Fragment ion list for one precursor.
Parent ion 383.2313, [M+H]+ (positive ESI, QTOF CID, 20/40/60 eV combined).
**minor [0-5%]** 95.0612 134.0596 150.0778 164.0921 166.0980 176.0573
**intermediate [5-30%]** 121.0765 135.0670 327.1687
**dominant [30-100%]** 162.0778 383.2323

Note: [M+H]+ assumed; M = 383.2313 - 1.0073 = 382.2240 Da.
Accurate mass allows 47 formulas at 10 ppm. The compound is C19H26N8O (+2.8 ppm, 11 rings plus double bonds).
Identify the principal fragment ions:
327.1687 C15H19N8O+, loss of butene (C4H8)
166.0980 C8H12N3O+, loss of C11H15N5
162.0778 C7H8N5+, loss of C12H19N3O
135.0670 C6H7N4+, loss of C13H20N4O
121.0765 C7H9N2+, loss of C12H18N6O
These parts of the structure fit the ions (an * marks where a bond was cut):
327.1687 *N1C(=O)CC(CNc2ccc3nnc(C)n3n2)C1c1cnn(C)c1
166.0980 *C1CC(=O)N(*)C1c1cnn(C)c1
162.0778 *CNc1ccc2nnc(C)n2n1
135.0670 *c1ccc2nnc(C)n2n1
We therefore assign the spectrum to n1nc(C)n2nc(NCC3CC(=O)N(C(C)(C)C)C3c3cnn(C)c3)ccc12, a compound of formula C19H26N8O.
